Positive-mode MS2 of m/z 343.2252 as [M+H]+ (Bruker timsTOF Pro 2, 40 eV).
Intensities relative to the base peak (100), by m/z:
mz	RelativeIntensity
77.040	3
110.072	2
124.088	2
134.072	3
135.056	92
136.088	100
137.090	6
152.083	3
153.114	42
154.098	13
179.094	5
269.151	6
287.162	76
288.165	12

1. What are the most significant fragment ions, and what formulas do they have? 287.162 C14H19N6O+, 136.088 C7H10N3+, 135.056 C7H7N2O+
2. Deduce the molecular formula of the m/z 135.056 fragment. C7H7N2O+
3. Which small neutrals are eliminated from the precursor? C4H8 (butene) to 287.162
4. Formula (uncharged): C18H26N6O
5. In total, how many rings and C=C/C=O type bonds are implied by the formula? 9
6. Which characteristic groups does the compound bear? amide; pyrazole
7. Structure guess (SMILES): c1(C2CC2)cc(C(=O)NC2CCc3nnc(C)n3C2)nn1C(C)(C)C
